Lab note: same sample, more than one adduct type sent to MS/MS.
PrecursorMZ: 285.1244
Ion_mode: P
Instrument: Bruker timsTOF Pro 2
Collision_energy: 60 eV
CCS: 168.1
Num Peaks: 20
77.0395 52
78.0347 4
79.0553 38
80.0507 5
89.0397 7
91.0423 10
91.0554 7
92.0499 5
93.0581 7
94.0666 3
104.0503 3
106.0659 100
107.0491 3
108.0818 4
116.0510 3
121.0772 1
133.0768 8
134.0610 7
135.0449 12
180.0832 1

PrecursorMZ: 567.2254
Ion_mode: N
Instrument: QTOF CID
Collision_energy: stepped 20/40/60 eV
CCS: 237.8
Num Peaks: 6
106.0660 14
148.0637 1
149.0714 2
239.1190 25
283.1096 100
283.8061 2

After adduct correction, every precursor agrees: 284.1171 from 285.1244 as [M+H]+; 284.1163 from 567.2254 as [2M-H]-.
Chemical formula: C16H16N2O3. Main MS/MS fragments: from the [M+H]+ precursor, 135.0449 C8H7O2+, 106.0659 C7H8N+, 91.0423 C6H5N+, 79.0553 C6H7+, 77.0395 C6H5+. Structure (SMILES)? Cc1ccc(C(=O)NCc2cccc(C(=O)O)c2)c(C)n1.
